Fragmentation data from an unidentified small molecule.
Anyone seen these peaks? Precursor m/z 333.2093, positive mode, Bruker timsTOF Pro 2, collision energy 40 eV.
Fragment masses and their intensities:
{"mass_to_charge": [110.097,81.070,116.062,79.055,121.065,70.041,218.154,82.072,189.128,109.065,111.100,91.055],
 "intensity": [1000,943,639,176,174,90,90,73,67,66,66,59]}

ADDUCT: [M+H]+
FORMULA: C18H25FN4O
SMILES: Cc1cccc(OC2CCCCC2NCc2ncnn2CCF)c1
